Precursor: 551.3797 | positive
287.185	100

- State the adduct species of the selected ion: [2M+Na]+
- Chemical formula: C14H24N4O
- Which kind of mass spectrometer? Bruker timsTOF Pro 2
- Which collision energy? 20/40/60 eV combined
- CCS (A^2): 225.3
